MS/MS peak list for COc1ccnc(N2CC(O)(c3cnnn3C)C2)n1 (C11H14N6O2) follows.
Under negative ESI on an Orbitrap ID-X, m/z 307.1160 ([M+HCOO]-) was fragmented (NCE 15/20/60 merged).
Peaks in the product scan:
44.998 1000, 54.034 45, 108.032 24, 123.056 35, 124.051 34, 150.067 33, 178.062 202, 261.111 91
